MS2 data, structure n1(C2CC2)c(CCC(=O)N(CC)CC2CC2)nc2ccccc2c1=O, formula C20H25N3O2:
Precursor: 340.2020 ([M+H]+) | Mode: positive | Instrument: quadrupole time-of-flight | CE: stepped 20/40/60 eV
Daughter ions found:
mz_array = { 241.099,201.067,173.072,340.203,213.103 };
intensity_array = { 100,14,10,8,4 };
assignment = ["C14H13N2O2+","C11H9N2O2+","C10H9N2O+","C20H26N3O2+","C13H13N2O+"]
